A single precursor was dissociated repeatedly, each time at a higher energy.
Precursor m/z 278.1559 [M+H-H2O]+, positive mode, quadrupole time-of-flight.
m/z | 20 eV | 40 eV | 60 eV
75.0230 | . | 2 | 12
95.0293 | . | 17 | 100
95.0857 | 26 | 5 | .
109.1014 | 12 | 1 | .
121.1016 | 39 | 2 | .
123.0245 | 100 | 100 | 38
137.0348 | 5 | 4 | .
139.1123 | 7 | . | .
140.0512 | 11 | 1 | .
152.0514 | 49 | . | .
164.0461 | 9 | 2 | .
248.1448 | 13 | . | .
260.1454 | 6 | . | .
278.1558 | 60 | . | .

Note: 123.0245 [C7H4FO+] is the top peak at low CE, replaced by 95.0293 [C6H4F+] once the energy is high.
1. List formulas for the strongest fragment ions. 248.1448 C15H19FNO+, 152.0514 C8H7FNO+, 140.0512 C7H7FNO+, 123.0245 C7H4FO+, 121.1016 C9H13+, 109.1014 C8H13+, 95.0857 C7H11+, 95.0293 C6H4F+
2. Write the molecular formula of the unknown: C16H22FNO3
3. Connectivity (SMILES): CC(C)(CNC(=O)c1cccc(F)c1)C1(O)CCOCC1
